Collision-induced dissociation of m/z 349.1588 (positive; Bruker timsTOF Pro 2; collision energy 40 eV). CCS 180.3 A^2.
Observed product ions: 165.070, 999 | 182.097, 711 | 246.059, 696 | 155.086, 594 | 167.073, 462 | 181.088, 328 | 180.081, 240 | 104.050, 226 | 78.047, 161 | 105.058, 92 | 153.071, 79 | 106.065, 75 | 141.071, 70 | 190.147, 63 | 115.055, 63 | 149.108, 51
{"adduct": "[M+H]+", "formula": "C18H24N2O3S", "smiles": "CCC(O)CN(C)Cc1cccc(NS(=O)(=O)c2ccccc2)c1"}
